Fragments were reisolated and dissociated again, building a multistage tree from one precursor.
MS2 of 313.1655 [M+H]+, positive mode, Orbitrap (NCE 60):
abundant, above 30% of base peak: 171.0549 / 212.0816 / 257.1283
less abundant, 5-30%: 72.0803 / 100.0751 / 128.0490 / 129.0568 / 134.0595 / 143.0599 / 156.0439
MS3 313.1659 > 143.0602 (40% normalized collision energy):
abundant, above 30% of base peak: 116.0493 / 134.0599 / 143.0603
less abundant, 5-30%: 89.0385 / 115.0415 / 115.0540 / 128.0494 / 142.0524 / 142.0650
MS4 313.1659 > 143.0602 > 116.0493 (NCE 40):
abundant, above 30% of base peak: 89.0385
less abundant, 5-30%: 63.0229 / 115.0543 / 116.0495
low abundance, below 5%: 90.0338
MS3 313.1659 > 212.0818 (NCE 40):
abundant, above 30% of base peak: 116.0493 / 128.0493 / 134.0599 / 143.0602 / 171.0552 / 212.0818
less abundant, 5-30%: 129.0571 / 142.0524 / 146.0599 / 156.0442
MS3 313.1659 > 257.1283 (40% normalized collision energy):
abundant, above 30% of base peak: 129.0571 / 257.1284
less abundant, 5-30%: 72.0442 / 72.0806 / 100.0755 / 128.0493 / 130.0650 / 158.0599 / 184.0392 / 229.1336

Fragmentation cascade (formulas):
C17H21N4O2+ -(C5H11NO)-> C12H10N3O+
C17H21N4O2+ -(C2H4N2)-> C15H17N2O2+
Formula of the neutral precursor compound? C17H20N4O2
Please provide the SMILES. CCN(CC)C(=O)Cn1ccc2ccc(-c3nnc(C)o3)cc21
